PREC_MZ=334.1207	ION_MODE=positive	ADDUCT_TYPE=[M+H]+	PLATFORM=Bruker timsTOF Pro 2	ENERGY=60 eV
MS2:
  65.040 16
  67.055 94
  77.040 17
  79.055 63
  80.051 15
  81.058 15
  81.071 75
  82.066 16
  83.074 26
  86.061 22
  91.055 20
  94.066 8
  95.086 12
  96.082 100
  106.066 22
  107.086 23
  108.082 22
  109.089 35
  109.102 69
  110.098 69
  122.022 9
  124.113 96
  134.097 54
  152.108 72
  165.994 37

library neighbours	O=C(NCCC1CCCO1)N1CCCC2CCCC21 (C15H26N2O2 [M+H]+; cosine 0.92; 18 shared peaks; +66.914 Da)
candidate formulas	C19H15F4N (-1.9 ppm), C14H18F3N3OS (+3.5 ppm), C12H15N9OS (+4.2 ppm), C12H22ClF2NO5 (-6.1 ppm); 69 CHNOPSFCl formulas within 10 ppm
formula	C14H18F3N3OS
fragments	165.994 C5H3F3NS+, 152.108 C9H14NO+, 124.113 C8H14N+, 110.098 C7H12N+, 109.102 C8H13+, 96.082 C6H10N+, 81.071 C6H9+, 67.055 C5H7+
groups	urea; piperidine; thiazole; trifluoromethyl
smiles	O=C(NCc1nc(C(F)(F)F)cs1)N1CCCC2CCCC21
